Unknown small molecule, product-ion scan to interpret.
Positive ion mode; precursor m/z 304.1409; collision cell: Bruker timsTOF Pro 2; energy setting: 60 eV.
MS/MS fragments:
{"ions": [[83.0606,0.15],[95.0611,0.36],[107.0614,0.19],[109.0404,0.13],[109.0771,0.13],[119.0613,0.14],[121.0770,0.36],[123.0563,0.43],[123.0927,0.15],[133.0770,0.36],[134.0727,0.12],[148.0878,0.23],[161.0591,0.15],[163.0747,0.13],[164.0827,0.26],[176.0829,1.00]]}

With [M+H]+ as the ion type, we get M = 304.1409 - 1.0073 = 303.1336.
10 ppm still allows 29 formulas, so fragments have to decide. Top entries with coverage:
C14H17N5O3 +1.6 ppm, 100%
C11H18FN5O4 -2.2 ppm, 73%
C12H22N3O4P -3.9 ppm, 73%
C14H17F4N3 -7.4 ppm, 87%
C12H16F3N5O +9.7 ppm, 100%
Coverage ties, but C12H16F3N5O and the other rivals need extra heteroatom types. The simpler C14H17N5O3 is right (+1.6 ppm; RDBE 9).
Main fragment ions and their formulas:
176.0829 C9H10N3O+, loss of C5H8N2O2
133.0770 C8H9N2+, loss of C6H9N3O3
123.0563 C6H7N2O+, loss of C8H11N3O2
121.0770 C7H9N2+, loss of C7H9N3O3
95.0611 C5H7N2+, loss of C9H11N3O3
Cleaved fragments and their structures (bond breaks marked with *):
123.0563 *COC(*)c1nccn1C
95.0611 *C(*)c1nccn1C
Answer: C14H17N5O3, COc1cc(C(=O)NC2CCOC2c2nccn2C)ncn1
